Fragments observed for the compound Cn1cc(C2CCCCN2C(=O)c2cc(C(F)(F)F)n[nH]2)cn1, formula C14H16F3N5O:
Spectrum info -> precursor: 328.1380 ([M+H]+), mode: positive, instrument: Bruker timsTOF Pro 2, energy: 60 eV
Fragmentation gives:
- Tall, above 30% of base peak: 87.0042, 95.0605 [C5H7N2+], 114.9994, 143.0058 [C5HF2N2O+], 163.0120 [C5H2F3N2O+]
- Medium, 5-30%: 83.0602 [C4H7N2+], 84.0806 [C5H10N+], 121.0766 [C7H9N2+]
CCS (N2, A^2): 178.6
